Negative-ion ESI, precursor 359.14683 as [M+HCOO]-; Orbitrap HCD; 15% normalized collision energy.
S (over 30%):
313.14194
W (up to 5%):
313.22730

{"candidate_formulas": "C15H26N2OS2 (-0.1 ppm), C20H20F2O (+1.3 ppm), C15H18N6O2 (-1.6 ppm); 20 CHNOPSFCl formulas within 5 ppm", "formula": "C15H18N6O2", "smiles": "CC(C)c1n[nH]c(CNC(=O)c2ccc3[nH]c(=O)n(C)c3c2)n1"}
